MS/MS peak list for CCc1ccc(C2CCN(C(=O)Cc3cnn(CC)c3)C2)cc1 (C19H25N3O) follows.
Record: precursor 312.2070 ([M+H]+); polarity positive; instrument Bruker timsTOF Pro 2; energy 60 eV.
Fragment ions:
strong (>30%): 109.077 91.055 81.046
medium (5-30%): 131.086 130.078 129.071 117.071 115.055
